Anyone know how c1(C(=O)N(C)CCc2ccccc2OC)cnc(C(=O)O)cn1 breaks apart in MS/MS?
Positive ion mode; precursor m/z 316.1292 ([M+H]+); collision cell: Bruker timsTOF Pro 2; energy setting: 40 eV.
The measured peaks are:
77.0396 : 15 / 79.0553 : 25 /
91.0547 : 3 / 103.0550 : 25 /
105.0706 : 100 / 120.0577 : 14 /
135.0813 : 87
CCS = 166.5
